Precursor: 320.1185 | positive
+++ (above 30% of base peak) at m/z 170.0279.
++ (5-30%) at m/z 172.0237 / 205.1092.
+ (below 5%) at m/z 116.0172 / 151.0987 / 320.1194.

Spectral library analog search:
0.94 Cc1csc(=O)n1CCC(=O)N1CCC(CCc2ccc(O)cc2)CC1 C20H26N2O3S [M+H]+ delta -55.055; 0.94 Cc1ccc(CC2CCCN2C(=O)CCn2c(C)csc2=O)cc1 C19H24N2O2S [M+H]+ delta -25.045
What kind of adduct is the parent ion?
[M+H]+
Neutral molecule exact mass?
319.1103
Molecular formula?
C14H17N5O2S
Q: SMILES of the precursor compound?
Cc1csc(=O)n1CCC(=O)Nc1ccn(CCCC#N)n1
Instrument:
Bruker timsTOF Pro 2
Which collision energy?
20 eV
CCS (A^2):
172.9
